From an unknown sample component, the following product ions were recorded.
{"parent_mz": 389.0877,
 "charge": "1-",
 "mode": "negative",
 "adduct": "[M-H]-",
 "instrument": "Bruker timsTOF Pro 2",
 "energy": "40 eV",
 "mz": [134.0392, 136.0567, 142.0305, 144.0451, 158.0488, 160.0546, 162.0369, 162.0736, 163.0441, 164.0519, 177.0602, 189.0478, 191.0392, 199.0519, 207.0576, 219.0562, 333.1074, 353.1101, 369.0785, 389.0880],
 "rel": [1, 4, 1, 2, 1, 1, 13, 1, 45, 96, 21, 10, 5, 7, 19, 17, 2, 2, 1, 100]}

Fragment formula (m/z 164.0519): C9H7FNO-. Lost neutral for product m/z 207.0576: C10H8ClF. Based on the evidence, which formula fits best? C20H17ClF2N2O2. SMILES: O=C1CCc2cc(C(=O)NCC3(c4ccc(F)cc4Cl)CC3)c(F)cc2N1.
